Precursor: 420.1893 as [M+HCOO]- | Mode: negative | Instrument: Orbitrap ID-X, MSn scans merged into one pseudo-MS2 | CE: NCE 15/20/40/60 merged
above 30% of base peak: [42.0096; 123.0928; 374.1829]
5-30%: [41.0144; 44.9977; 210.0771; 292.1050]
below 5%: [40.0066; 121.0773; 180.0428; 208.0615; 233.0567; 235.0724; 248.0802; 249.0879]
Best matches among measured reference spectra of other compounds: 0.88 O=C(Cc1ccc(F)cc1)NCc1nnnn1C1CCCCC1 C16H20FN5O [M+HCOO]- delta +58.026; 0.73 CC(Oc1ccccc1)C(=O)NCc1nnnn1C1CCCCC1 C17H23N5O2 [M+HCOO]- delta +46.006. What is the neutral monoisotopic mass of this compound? 375.1907. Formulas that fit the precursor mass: C18H25N5O4 (+1.2 ppm), C16H27F2N5OS (+1.8 ppm), C14H32F2N3O2PS (-2.6 ppm), C19H26FN5S (+4.8 ppm); 30 CHNOPSFCl formulas within 5 ppm. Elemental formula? C18H25N5O4. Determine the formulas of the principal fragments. 374.1829 C18H24N5O4-, 292.1050 C12H14N5O4-, 210.0771 C10H12NO4-. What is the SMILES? COc1cc(C(=O)NCc2nnnn2C2CCCCC2)cc(OC)c1OC.
